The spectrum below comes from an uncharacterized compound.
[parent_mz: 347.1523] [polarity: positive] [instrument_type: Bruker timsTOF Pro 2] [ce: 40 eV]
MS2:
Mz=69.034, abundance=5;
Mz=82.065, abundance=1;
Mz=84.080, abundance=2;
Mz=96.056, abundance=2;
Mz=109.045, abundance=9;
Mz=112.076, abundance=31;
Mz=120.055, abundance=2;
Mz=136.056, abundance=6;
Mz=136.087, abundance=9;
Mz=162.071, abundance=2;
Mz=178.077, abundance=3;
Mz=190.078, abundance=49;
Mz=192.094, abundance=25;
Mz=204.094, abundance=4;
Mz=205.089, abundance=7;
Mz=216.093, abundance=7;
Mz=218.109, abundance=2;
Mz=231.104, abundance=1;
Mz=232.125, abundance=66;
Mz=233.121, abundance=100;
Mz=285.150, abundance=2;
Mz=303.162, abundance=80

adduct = [M+H]+
formula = C17H19FN4O3
smiles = CC(C)(C(=O)O)C(=O)N1CCn2c(Cc3ccccc3F)nnc2C1
name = 3-{3-[(2-fluorophenyl)methyl]-5H,6H,7H,8H-[1,2,4]triazolo[4,3-a]pyrazin-7-yl}-2,2-dimethyl-3-oxopropanoic acid
